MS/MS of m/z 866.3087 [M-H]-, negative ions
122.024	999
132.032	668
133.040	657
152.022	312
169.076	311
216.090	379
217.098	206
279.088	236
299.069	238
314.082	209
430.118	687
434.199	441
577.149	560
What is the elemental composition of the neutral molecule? C45H50ClN7O7S
Best-matching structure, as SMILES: CC1(C)CCC(CN2CCN(c3ccc(C(=O)NS(=O)(=O)c4ccc(NCC5CCOCC5)c([N+](=O)[O-])c4)c(Oc4cnc5[nH]ccc5c4)c3)CC2)=C(c2ccc(Cl)cc2)C1
Any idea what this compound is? Venetoclax
MS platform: Orbitrap ID-X
Energy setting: NCE 45%
